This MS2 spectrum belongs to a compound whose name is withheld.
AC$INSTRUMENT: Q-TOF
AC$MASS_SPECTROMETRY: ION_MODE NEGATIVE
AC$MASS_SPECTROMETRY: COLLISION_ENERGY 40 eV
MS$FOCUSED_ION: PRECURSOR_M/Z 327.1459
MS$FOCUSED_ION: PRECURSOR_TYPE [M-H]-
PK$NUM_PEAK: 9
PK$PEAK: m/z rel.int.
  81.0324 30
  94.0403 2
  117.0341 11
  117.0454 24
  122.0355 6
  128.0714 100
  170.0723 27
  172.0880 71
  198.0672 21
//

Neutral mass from [M-H]-: 327.1459 + 1.0073 = 328.1532 Da.
Elemental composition C17H20N4O3 (-1.1 ppm, RDBE 10), picked from 44 formulas within 10 ppm.
Formulas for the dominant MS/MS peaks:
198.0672 C11H8N3O-, loss of C6H11NO2
172.0880 C10H10N3-, loss of C7H9NO3
170.0723 C10H8N3-, loss of C7H11NO3
128.0714 C6H10NO2-, loss of C11H9N3O
122.0355 C5H4N3O-, loss of C12H15NO2
Likely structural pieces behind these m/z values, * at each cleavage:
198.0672 *C(=O)CCc1nncn1-c1ccccc1
172.0880 *CCc1nncn1-c1ccccc1
170.0723 *CCc1nncn1-c1ccccc1
128.0714 *N1CCCC(C(=O)O)C1
The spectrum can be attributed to 1-[3-(4-phenyl-4H-1,2,4-triazol-3-yl)propanoyl]piperidine-3-carboxylic acid, C17H20N4O3, O=C(O)C1CCCN(C(=O)CCc2nncn2-c2ccccc2)C1.
